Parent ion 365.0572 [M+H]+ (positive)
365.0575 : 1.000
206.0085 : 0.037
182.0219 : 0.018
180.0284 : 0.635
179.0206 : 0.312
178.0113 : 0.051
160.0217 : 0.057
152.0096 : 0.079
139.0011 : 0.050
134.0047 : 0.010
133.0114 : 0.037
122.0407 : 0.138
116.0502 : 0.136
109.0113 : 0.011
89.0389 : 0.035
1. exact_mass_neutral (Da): 364.0493
2. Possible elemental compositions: C19H15ClF2OS (-0.3 ppm), C17H11F3N2O2S (+1.6 ppm), C11H13FN4O7S (+2.8 ppm), C18H14ClFO5 (-4.0 ppm), C17H17ClN2OS2 (+7.8 ppm); 164 CHNOPSFCl formulas within 10 ppm
3. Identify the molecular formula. C17H11F3N2O2S
4. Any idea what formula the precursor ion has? C17H12F3N2O2S+
5. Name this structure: N-(3,5-difluoro-4-methoxyphenyl)-2-(2-fluorophenyl)-1,3-thiazole-5-carboxamide
6. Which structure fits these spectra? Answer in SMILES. COc1c(F)cc(NC(=O)c2cnc(-c3ccccc3F)s2)cc1F
7. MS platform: Bruker timsTOF Pro 2
8. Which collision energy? stepped 20/40/60 eV
9. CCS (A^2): 179.8
